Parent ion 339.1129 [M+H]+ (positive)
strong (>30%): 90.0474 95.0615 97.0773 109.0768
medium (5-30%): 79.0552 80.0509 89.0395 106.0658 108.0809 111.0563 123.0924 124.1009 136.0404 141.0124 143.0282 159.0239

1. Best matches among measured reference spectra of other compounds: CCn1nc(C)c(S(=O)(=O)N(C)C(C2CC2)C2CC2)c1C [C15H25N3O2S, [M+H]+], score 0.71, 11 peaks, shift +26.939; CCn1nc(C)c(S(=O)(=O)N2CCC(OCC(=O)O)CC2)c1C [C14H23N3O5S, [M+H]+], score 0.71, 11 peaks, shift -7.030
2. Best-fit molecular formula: C14H18N4O4S
3. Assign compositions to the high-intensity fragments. 109.0768 C6H9N2+, 95.0615 C5H7N2+, 90.0474 C7H6+
4. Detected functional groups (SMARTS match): nitro; sulfonamide; benzene ring; pyrazole
5. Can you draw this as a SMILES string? C(NS(=O)(=O)c1c(C)nn(CC)c1C)c1cccc([N+](=O)[O-])c1
6. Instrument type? Bruker timsTOF Pro 2
7. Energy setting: 60 eV
8. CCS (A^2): 168.7
